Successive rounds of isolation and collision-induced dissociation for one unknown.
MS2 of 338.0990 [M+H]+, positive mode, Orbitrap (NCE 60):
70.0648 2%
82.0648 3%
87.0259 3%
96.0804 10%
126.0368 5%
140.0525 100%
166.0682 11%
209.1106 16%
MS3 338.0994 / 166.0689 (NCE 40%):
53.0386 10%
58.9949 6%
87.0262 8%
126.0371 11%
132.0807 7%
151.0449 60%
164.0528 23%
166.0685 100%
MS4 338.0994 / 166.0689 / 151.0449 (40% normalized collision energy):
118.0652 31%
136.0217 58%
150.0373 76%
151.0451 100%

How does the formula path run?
C15H20N3O2S2+, minus C6H8N2O2S gives C9H12NS+, minus CH3 gives C8H9NS+
{"formula": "C15H19N3O2S2", "smiles": "Cc1nc(C2CCCN(Cc3nc(C(=O)O)cs3)C2)sc1C"}
